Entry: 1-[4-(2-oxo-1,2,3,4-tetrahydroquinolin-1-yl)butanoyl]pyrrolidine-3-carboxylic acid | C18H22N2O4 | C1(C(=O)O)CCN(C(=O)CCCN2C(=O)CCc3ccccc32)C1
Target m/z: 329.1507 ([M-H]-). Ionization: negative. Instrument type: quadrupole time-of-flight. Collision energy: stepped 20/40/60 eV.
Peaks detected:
114.0566(458)
128.0500(28)
131.0364(31)
144.0452(249)
146.0613(1000)
285.1610(34)
329.1512(889)
